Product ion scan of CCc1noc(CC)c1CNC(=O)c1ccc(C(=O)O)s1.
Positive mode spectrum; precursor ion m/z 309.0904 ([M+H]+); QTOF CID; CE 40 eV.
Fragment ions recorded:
large: m/z 154.980
medium: m/z 77.038,80.049,81.057,82.065,91.054,94.065,95.073,110.060,110.096,110.990,126.092,138.091,153.996,156.976
small: m/z 67.042,79.053,83.048,93.070,98.097
Ion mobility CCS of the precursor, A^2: 174.9
